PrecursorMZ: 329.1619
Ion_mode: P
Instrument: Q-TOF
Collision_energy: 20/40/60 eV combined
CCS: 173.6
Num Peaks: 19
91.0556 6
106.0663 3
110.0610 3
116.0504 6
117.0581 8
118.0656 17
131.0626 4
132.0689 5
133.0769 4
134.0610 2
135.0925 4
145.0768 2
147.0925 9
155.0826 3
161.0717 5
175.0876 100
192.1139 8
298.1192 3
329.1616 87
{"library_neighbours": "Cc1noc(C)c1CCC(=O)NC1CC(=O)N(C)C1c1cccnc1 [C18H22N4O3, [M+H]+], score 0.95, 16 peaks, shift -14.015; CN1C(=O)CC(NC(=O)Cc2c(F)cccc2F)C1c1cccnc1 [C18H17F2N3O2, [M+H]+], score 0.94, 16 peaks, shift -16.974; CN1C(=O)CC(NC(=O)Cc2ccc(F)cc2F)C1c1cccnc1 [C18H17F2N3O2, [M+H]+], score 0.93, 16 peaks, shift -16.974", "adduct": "[M+H]+", "formula": "C17H20N4O3", "name": "2-(3,5-dimethyl-1,2-oxazol-4-yl)-N-[(2S,3R)-1-methyl-5-oxo-2-(pyridin-3-yl)pyrrolidin-3-yl]acetamide", "smiles": "Cc1noc(C)c1CC(=O)NC1CC(=O)N(C)C1c1cccnc1"}
